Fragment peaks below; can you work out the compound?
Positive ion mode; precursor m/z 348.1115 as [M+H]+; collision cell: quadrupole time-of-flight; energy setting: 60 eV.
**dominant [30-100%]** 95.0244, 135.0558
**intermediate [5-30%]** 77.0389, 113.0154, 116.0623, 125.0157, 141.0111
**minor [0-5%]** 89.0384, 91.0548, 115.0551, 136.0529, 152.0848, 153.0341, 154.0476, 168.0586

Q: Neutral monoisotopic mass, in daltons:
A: 347.1037
Q: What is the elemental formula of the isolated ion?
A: C17H19ClN3O3+
Q: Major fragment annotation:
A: 141.0111 C7H6ClO+; 135.0558 C7H7N2O+; 125.0157 C7H6Cl+; 116.0623 C9H8+; 115.0551 C9H7+; 113.0154 C6H6Cl+; 95.0244 C4H3N2O+; 77.0389 C6H5+
Q: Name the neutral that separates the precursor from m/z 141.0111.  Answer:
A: C10H13N3O2
Q: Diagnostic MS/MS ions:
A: 125.0157 = chlorobenzyl, 77.0389 = phenyl
Q: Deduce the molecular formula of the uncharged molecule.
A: C17H18ClN3O3
Q: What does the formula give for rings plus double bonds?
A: 10
Q: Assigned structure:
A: CCC(NC(=O)c1cnn(C2CC2)c1)(C(=O)O)c1ccc(Cl)cc1
